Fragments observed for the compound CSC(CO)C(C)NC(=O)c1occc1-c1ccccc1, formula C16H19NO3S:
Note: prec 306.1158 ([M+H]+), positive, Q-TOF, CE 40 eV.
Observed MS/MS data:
high, 30-100% | 171.044
mid, 5-30% | 75.027 101.042 115.055 143.049
